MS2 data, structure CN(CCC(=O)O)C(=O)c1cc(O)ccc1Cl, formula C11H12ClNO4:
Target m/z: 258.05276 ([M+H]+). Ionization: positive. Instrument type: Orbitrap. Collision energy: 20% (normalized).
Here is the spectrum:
| Ion m/z | Relative intensity | label |
| ---: | ---: | ---: |
| 154.98950 | 1.00 | C7H4ClO2+ |
| 198.03191 | 0.19 | C9H9ClNO2+ |
| 240.04248 | 0.17 | C11H11ClNO3+ |
| 44.04955 | 0.03 | C2H6N+ |
| 258.05307 | 0.02 | C11H13ClNO4+ |
| 141.01035 | 0.02 | C7H6ClO+ |
